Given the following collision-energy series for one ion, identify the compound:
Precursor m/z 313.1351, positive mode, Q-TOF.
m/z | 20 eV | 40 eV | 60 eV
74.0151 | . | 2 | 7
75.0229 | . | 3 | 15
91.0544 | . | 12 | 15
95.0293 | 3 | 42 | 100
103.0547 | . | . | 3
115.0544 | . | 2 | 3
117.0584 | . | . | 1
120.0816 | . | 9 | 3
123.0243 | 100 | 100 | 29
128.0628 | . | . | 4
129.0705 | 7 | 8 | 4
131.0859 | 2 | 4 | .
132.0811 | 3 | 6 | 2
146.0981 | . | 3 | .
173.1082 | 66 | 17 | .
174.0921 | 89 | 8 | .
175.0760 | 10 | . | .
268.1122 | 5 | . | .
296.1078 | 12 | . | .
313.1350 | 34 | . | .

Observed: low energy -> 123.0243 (C7H4FO+) base peak; high energy -> 95.0293 (C6H4F+) base peak.
{"adduct": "[M+H]+", "fragments": "296.1078 C18H15FNO2+, 123.0243 C7H4FO+, 95.0293 C6H4F+, 91.0544 C7H7+, 75.0229 C6H3+", "formula": "C18H17FN2O2", "smiles": "O=C1CCC(NC(=O)c2cccc(F)c2)C(c2ccccc2)N1"}
